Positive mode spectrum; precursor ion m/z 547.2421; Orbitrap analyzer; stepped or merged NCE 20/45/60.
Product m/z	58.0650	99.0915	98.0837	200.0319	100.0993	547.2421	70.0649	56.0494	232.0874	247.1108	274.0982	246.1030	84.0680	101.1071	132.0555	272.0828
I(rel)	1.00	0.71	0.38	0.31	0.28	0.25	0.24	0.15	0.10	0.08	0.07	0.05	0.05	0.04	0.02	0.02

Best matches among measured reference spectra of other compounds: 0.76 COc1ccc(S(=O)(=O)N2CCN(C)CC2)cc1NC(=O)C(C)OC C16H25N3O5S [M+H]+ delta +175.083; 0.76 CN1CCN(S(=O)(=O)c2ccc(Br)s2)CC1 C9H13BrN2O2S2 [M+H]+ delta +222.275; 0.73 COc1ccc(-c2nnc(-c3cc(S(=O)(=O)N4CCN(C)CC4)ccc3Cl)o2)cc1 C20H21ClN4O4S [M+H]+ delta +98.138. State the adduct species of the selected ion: [M+H]+. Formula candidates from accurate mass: C30H29F3N6O (-1.2 ppm), C17H37ClFN10O5P (-1.9 ppm), C23H34F3N6O4P (+3.1 ppm); 205 CHNOPSFCl formulas within 5 ppm. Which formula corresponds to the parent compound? C30H29F3N6O. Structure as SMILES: CCc1ccc(C(=O)Nc2cc(CN3CCN(C)CC3)cc(C(F)(F)F)c2)cc1C#Cc1cnc2ccnn2c1.
